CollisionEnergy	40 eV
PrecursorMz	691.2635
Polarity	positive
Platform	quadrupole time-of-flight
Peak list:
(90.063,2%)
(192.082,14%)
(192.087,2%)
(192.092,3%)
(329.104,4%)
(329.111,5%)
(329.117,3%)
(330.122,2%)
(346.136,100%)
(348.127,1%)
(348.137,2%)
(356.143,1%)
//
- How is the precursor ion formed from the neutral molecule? [2M+H]+
- Anyone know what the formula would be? C18H17F2N3O2
- SMILES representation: O=C(Nc1ccc(C(N)=O)c(F)c1)c1ccc(N2CCCC2)c(F)c1
- Name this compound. N-(4-carbamoyl-3-fluorophenyl)-3-fluoro-4-(pyrrolidin-1-yl)benzamide
